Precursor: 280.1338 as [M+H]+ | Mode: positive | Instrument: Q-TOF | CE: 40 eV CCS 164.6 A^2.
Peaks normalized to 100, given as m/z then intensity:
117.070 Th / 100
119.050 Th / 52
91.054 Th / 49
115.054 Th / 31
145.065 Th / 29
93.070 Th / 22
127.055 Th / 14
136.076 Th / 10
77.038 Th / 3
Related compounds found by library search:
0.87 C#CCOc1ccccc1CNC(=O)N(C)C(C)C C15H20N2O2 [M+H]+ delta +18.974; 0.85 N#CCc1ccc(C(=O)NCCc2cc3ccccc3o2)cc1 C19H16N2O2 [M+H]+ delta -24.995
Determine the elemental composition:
C18H17NO2
Does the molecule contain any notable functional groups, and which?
amide; benzene ring; furan
Please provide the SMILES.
Cc1ccccc1C(=O)NCCc1cc2ccccc2o1
